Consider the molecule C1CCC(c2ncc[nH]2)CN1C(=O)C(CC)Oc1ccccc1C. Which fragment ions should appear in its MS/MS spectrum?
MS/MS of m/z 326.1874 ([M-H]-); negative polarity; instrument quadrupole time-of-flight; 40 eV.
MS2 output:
strong (>30%): 107.0506 [C7H7O-] 150.1035 [C8H12N3-]
medium (5-30%): 148.0874 [C8H10N3-]
Collision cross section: 180.1
